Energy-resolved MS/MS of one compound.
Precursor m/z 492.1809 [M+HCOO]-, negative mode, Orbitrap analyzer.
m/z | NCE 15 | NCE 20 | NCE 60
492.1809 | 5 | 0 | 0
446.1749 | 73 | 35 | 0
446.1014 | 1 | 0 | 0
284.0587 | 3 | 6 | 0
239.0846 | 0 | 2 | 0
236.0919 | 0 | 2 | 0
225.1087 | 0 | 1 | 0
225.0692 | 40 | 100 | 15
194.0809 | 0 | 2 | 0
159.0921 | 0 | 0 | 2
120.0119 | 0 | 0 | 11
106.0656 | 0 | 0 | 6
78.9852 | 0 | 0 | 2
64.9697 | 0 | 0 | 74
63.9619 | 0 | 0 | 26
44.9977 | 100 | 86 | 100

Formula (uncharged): C22H29N3O5S
SMILES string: COc1ccc(CC(=O)NCCS(=O)(=O)N2CCN(c3ccccc3)CC2)cc1OC
